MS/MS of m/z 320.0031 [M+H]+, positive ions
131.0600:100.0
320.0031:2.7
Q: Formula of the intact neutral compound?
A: C13H10BrN3O2
Q: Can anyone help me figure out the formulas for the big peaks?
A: 131.0600 C8H7N2+
Q: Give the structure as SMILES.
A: c1(Br)ccc(C(=O)NCc2[nH]nc3ccccc23)o1
Q: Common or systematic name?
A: 5-BROMO-N-[(1H-INDAZOL-3-YL)METHYL]FURAN-2-CARBOXAMIDE
Q: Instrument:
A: Orbitrap ID-X
Q: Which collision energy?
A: 20% (normalized)
